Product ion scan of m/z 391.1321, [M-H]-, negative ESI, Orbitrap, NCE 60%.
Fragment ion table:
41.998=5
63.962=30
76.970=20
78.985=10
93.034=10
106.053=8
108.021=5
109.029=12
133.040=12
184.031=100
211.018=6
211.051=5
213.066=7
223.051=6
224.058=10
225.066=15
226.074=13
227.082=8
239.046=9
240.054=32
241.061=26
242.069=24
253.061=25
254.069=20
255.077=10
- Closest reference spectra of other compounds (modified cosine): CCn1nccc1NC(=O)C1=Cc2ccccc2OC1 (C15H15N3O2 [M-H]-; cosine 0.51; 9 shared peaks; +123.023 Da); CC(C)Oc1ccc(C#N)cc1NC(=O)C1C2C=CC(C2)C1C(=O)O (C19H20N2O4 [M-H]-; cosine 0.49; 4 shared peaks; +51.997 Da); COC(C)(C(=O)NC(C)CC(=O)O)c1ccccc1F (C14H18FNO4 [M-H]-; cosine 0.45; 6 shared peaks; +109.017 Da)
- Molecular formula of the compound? C19H24N2O5S
- Which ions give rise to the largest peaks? 211.018 C8H7N2O3S-, 184.031 C7H8N2O2S-, 133.040 C7H5N2O-, 106.053 C6H6N2-, 78.985 CH3O2S-, 76.970 CHO2S-, 63.962 O2S-, 41.998 CNO-
- Diagnostic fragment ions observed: 41.998 = cyanate
- Give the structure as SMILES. O=S(C)(=O)Nc1cccc(NC(=O)c2ccc(OCCC)c(OCC)c2)c1
